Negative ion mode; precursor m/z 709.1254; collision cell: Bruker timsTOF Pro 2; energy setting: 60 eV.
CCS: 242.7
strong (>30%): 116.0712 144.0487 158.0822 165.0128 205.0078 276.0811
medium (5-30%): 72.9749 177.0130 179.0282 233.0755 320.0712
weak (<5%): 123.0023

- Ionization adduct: [2M-H]-
- Predicted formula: C14H17N3O4S2
- Note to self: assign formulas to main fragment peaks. 165.0128 C7H5N2OS-; 158.0822 C7H12NO3-; 144.0487 C6H10NOS-; 116.0712 C5H10NO2-; 72.9749 C2HOS-
- Translate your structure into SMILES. CC(C)C(NC(=O)CSCc1cc(=O)n2ccsc2n1)C(=O)O
- Identify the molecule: (2R)-3-methyl-2-{2-[({5-oxo-5H-[1,3]thiazolo[3,2-a]pyrimidin-7-yl}methyl)sulfanyl]acetamido}butanoic acid
